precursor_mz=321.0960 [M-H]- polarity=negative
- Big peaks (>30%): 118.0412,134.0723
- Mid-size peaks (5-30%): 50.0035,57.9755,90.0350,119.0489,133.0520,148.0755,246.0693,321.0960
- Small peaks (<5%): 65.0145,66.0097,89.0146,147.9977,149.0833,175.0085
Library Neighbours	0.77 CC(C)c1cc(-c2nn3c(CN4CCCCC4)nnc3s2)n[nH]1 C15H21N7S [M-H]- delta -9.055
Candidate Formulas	C13H18N6S2 (-0.5 ppm), C11H22Cl2F2N2O2 (+2.0 ppm), C12H22N2O4S2 (+3.7 ppm), C9H18ClF3N4O3 (+4.1 ppm); 32 CHNOPSFCl formulas within 5 ppm
Formula	C13H18N6S2
Fragments	246.0693 C10H10N6S-; 90.0350 C6H4N-; 50.0035 C3N-
Groups	thioether, pyrazole
Smiles	CCCSCc1nnc2sc(-c3cc(C(C)C)[nH]n3)nn12
Instrument	Orbitrap ID-X, MSn scans merged into one pseudo-MS2
Collision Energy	NCE 20/40/45/60 merged
